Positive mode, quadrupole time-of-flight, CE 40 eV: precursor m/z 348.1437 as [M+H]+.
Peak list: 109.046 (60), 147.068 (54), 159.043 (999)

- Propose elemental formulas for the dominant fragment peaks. 159.043 C8H6F3+; 147.068 C7H7N4+; 109.046 C7H6F+
- Suggest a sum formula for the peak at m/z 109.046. C7H6F+
- Product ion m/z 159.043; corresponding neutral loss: C9H11N5
- What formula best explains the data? C17H16F3N5
- 2D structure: N#Cc1nccnc1N1CCN(Cc2ccc(C(F)(F)F)cc2)CC1
